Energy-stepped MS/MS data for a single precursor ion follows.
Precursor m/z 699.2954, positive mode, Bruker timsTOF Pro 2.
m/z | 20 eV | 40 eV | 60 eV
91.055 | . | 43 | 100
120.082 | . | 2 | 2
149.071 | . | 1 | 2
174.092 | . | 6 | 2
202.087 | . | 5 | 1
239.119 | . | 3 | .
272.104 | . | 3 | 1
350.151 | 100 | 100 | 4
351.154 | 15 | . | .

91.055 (C7H7+) becomes the base peak at high energy, while 350.151 (C20H20N3O3+) holds that role at low energy.
Precursor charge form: [2M+H]+
What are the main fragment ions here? 350.151 C20H20N3O3+; 91.055 C7H7+
Which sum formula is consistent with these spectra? C20H19N3O3
Give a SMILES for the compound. COc1cccc(-c2noc(C3CC(=O)N(Cc4ccccc4)C3)n2)c1
